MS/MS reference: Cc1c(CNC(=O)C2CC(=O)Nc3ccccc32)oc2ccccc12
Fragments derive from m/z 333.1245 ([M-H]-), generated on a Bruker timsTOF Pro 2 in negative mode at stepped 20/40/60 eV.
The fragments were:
146.062	100
333.125	65
144.046	41
128.051	15
116.051	14
133.067	8
172.040	6
131.038	5
131.051	4
CCS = 183.0
